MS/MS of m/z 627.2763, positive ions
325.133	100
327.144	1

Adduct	[2M+Na]+
Formula	C17H19FN2O2
Instrument	Bruker timsTOF Pro 2
Collision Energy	40 eV
Ccs	242.5
